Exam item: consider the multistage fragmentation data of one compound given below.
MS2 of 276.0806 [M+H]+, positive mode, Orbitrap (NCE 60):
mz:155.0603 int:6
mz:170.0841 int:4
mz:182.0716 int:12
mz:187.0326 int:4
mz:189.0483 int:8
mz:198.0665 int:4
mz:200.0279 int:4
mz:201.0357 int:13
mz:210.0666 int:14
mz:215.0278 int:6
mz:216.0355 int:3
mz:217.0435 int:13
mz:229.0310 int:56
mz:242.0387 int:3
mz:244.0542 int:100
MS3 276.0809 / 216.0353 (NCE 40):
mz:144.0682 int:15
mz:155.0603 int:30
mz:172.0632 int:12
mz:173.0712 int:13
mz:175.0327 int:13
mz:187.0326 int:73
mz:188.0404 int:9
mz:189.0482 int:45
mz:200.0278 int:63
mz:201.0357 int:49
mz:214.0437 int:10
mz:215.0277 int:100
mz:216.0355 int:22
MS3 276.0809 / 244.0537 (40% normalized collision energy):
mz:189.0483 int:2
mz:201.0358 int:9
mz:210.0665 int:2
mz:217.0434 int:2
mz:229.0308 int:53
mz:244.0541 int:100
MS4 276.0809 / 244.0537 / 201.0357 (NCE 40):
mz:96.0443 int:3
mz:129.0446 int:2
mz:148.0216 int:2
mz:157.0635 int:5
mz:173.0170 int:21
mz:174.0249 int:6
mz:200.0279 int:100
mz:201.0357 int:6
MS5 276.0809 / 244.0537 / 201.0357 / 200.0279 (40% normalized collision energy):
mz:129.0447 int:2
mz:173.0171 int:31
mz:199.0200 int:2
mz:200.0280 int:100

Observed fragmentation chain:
C13H14N3O2S+, minus C2H6NO gives C11H8N2OS+
C13H14N3O2S+, minus CH4O gives C12H10N3OS+
Formula	C13H13N3O2S
Class	Pyridines and derivatives / Bipyridines and oligopyridines
Smiles	COc1cc(-c2ccccn2)nc(C=NO)c1SC
Name	Collismycin A
Main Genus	Streptomyces
